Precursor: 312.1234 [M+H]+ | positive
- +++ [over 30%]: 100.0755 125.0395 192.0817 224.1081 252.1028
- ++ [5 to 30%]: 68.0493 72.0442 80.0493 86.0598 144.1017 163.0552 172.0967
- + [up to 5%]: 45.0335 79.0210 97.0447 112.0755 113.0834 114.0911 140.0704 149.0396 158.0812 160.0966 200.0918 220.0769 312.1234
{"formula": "C15H18FNO5", "precursor_ion": "C15H19FNO5+", "fragments": "252.1028 C13H15FNO3+, 224.1081 C12H15FNO2+, 100.0755 C5H10NO+", "name": "methyl 1-(2-(4-fluorophenoxy)acetyl)-4-methoxypyrrolidine-2-carboxylate", "smiles": "COC(=O)C1CC(OC)CN1C(=O)COc1ccc(F)cc1", "instrument": "Orbitrap ID-X", "collision_energy": "30% (normalized)"}
